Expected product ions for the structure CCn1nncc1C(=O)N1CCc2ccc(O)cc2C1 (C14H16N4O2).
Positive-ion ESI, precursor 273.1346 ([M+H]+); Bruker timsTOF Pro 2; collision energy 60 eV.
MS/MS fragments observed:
77.0392:691 79.0551:138 91.0554:338 103.0552:864 105.0575:118 105.0706:466 115.0550:324 121.0657:238 127.0550:250 130.0662:513 131.0501:389 133.0531:999 146.0608:673 148.0760:282 158.0604:116 161.0469:121
Collision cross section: 165.9
